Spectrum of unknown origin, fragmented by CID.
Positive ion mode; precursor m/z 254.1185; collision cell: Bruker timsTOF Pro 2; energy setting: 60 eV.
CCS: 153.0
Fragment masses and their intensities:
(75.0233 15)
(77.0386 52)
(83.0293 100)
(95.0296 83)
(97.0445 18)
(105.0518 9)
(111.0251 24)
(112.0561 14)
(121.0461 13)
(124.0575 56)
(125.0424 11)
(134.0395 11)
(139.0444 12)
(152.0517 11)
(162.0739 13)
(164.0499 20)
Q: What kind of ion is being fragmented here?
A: [M+H]+
Q: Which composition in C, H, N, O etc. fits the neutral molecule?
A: C13H16FNO3
Q: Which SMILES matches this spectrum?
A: COCC(=O)Nc1ccc(F)cc1OCC1CC1
